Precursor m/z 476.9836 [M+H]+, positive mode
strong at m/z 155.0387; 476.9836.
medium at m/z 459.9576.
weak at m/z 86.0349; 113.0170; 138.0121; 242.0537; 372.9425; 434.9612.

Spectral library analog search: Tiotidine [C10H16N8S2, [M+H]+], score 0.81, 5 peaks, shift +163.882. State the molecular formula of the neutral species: C14H17BrN6O2S3. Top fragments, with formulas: 459.9576 C14H15BrN5O2S3+, 155.0387 C5H7N4S+. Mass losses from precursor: H3N (ammonia) to 459.9576. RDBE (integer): 9. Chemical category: Benzene and substituted derivatives / Benzenesulfonamides. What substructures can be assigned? sulfonamide, guanidine, thioether, benzene ring, thiazole, aryl bromide. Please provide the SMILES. NC(N)=Nc1nc(CSCCN=CNS(=O)(=O)c2ccc(Br)cc2)cs1. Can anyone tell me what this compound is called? Ebrotidine. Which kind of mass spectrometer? Orbitrap ID-X. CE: NCE 15%.
